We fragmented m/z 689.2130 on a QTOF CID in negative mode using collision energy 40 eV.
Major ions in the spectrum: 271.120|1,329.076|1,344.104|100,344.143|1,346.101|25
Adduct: [2M-H]-
Formula: C15H16ClN7O
Rdbe: 11
